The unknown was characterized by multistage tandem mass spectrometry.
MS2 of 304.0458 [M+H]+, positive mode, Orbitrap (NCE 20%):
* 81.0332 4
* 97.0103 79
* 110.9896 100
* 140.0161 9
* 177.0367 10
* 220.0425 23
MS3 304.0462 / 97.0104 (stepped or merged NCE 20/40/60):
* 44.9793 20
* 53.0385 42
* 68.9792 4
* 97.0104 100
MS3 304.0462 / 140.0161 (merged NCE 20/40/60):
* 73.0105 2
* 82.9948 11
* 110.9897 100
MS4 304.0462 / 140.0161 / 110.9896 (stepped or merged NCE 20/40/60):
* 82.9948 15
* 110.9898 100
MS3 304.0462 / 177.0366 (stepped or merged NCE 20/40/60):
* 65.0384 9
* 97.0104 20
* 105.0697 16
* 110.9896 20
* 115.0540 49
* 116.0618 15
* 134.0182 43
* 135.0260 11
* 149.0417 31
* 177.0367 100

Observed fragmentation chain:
C15H14NO2S2+, minus C10H9NO2S gives C5H5S+
C15H14NO2S2+, minus C9H8OS gives C6H6NOS+, minus CH3N gives C5H3OS+
C15H14NO2S2+, minus C5H5NOS gives C10H9OS+
Elemental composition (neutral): C15H13NO2S2
Assigned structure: O=C(c1ccsc1)N(Cc1ccoc1)Cc1cccs1
